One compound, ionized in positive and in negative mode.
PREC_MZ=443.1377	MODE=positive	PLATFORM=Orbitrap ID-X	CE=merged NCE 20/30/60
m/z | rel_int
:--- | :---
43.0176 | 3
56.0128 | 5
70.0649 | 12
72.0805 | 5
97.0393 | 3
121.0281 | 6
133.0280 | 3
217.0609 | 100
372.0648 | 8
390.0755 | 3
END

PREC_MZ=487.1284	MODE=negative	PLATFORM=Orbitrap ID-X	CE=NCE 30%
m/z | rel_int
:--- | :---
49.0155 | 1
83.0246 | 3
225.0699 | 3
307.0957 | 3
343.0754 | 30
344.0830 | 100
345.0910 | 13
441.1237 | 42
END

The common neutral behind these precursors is 442.1304 from 443.1377 as [M+H]+; 442.1302 from 487.1284 as [M+HCOO]-.
FORMULA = C21H22N4O5S
FRAGMENTS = from the [M+H]+ precursor, 372.0648 C17H14N3O5S+; 217.0609 C11H9N2O3+; 121.0281 C7H5O2+; 72.0805 C4H10N+; 70.0649 C4H8N+
SMILES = Cc1nc(COc2ccc(C(=O)Nc3ccc(S(=O)(=O)N(C)C4CC4)cc3)cc2)no1
